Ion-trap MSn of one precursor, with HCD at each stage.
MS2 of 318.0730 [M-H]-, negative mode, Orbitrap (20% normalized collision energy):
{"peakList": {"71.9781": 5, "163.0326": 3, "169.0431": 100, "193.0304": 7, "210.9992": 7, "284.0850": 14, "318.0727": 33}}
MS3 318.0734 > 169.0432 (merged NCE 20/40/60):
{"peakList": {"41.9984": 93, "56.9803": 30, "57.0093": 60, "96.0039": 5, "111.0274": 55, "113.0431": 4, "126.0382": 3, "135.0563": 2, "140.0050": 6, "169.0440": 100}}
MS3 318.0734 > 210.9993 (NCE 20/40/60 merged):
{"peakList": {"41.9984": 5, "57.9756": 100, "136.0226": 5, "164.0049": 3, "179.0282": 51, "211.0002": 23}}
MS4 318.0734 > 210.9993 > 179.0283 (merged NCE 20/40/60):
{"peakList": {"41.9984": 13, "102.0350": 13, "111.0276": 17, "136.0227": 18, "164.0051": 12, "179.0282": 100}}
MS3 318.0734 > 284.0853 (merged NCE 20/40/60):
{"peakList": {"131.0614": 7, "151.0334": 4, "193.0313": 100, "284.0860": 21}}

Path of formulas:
C15H16N3OS2- -(C8H7NS)-> C7H9N2OS-
C15H16N3OS2- -(C7H9N)-> C8H7N2OS2- -(S)-> C8H7N2OS-
C15H16N3OS2- -(H2S)-> C15H14N3OS-
- What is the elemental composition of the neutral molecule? C15H17N3OS2
- What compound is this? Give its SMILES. CCc1cc(C(=O)NNC(=S)NCc2ccccc2)cs1
